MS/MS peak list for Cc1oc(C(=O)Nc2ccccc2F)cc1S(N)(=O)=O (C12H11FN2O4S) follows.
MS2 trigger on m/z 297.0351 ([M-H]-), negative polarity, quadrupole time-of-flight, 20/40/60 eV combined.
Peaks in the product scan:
61.971 (12, NOS-), 63.963 (9, O2S-), 77.966 (10, NO2S-), 79.982 (100, H2NO2S-), 160.008 (52, C5H6NO3S-), 168.046 (31, C11H6NO-), 277.029 (16, C12H9N2O4S-), 297.036 (80, C12H10FN2O4S-)
